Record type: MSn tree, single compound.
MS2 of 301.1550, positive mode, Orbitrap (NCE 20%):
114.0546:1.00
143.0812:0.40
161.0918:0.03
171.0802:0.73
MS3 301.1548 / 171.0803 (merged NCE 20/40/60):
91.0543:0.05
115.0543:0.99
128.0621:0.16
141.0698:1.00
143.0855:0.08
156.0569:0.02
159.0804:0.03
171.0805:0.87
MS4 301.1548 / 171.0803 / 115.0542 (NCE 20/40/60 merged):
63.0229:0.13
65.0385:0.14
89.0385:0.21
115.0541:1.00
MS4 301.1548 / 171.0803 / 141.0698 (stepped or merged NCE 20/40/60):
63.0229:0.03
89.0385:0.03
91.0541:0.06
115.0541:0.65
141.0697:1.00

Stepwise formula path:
C17H21N2O3+, minus C5H10N2O2 gives C12H11O+, minus C3H4O gives C9H7+
C17H21N2O3+, minus C5H10N2O2 gives C12H11O+, minus CH2O gives C11H9+
Adduct	[M+H]+
Formula	C17H20N2O3
Smiles	COc1ccc2ccccc2c1CNC(=O)N1CCOCC1
